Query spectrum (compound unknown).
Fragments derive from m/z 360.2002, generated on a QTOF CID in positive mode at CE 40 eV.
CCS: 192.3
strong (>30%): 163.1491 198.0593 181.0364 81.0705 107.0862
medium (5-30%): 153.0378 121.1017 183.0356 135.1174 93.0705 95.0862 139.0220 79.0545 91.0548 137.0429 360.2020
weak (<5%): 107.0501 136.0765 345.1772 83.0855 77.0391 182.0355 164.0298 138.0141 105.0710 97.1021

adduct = [M+H]+
formula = C21H29NO2S
rdbe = 8
name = N-[1-(adamantan-1-yl)ethyl]-2-(4-methanesulfinylphenyl)acetamide
smiles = CC(NC(=O)Cc1ccc(S(C)=O)cc1)C12CC3CC(CC(C3)C1)C2
